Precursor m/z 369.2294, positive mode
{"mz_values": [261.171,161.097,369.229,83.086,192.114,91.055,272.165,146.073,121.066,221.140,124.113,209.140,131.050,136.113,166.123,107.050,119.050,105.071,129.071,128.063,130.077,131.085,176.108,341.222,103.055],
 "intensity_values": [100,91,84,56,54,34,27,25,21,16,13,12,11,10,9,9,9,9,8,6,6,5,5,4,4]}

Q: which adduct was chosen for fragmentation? [M+H]+
Candidate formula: C21H28N4O2
Identify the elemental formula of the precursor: C21H29N4O2+
What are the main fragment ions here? 261.171 C14H21N4O+; 221.140 C11H17N4O+; 192.114 C10H14N3O+; 161.097 C11H13O+; 146.073 C8H8N3+; 121.066 C8H9O+; 91.055 C7H7+; 83.086 C6H11+
Signature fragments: 91.055 = benzyl/tropylium
Groups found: amide, methoxy, benzene ring, pyrrolidine
What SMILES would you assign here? COc1ccccc1C1CCCN1C(=O)c1nnn(CC2CCCC2)c1C
Name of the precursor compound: 1-(cyclopentylmethyl)-4-[2-(2-methoxyphenyl)pyrrolidine-1-carbonyl]-5-methyl-1H-1,2,3-triazole
Instrument: Bruker timsTOF Pro 2
Energy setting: stepped 20/40/60 eV
CCS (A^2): 192.5
